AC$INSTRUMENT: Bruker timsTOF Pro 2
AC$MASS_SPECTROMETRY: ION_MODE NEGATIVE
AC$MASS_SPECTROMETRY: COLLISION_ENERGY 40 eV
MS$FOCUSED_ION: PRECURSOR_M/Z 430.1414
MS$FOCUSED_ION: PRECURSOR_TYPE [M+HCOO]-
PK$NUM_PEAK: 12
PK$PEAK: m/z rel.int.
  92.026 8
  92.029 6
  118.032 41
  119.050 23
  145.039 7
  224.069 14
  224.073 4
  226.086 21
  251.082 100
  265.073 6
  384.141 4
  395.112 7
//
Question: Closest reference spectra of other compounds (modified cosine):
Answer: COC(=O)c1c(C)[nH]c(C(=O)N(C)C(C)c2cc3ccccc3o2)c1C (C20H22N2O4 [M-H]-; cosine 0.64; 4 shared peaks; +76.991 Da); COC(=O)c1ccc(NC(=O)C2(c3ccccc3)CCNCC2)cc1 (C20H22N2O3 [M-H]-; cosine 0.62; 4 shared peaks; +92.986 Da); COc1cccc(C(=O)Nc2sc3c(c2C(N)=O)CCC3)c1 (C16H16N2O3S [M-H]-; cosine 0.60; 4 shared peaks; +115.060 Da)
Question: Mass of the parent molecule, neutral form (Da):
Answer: 385.1426
Question: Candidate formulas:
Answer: C23H19N3O3 (+1.4 ppm), C12H22ClF2N7O3 (-2.3 ppm), C23H19F4N (-5.6 ppm); 107 CHNOPSFCl formulas within 10 ppm
Question: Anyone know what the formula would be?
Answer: C23H19N3O3
Question: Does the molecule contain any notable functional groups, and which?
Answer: amide; benzene ring
Question: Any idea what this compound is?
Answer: N-benzyl-3-[(5-phenyl-1,3,4-oxadiazol-2-yl)methoxy]benzamide
Question: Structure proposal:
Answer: c1(-c2ccccc2)nnc(COc2cccc(C(=O)NCc3ccccc3)c2)o1
